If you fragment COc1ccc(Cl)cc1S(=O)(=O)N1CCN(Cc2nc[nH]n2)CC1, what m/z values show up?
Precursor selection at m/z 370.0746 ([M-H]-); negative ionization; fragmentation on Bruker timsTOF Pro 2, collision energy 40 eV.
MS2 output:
mz,intensity
141.983,100
289.043,37
125.988,37
126.996,30
190.958,20
219.984,14
370.078,12
189.949,8
204.973,6
111.001,5
174.963,4
141.010,4
